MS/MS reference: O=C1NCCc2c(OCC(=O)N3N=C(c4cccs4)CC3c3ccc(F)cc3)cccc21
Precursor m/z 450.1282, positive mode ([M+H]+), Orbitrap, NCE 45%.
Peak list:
109.010 <14> "C6H5S+", 109.044 <25> "C7H6F+", 121.044 <9> "C8H6F+", 125.029 <11> "C6H7NS+", 126.037 <13> "C6H8NS+", 136.031 <49>,
151.032 <100> "C7H7N2S+", 151.066 <9>, 176.070 <38> "C10H10NO2+", 179.027 <9> "C8H7N2OS+", 204.065 <10> "C11H10NO3+", 230.043 <27> "C13H9FNS+",
245.054 <14> "C13H10FN2S+", 247.069 <13> "C13H12FN2S+", 259.069 <54> "C14H12FN2S+", 287.064 <16> "C15H12FN2OS+"
